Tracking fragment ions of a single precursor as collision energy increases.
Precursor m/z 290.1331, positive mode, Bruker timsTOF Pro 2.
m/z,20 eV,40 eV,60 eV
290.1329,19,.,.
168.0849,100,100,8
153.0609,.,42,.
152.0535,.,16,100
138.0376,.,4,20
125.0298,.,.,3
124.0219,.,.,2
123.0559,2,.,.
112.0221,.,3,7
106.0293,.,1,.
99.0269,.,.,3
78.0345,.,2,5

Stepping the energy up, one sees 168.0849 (C9H14NS+) lose its lead to 152.0535 (C8H10NS+).
Q: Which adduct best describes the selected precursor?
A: [M+H]+
Q: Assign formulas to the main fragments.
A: 168.0849 C9H14NS+; 153.0609 C8H11NS+; 152.0535 C8H10NS+; 138.0376 C7H8NS+
Q: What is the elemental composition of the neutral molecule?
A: C15H19N3OS
Q: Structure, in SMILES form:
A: CC(NC(=O)c1ccccn1)c1nc(C(C)(C)C)cs1
